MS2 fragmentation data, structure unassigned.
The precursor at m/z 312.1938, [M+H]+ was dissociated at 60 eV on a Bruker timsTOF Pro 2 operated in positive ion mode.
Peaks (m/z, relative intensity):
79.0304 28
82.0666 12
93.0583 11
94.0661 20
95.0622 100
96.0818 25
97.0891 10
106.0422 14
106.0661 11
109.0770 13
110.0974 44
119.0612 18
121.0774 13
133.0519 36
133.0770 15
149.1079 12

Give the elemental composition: C16H21N7. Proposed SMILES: c1(NCC2CCCN(C)C2c2ccnn2C)nccnc1C#N.
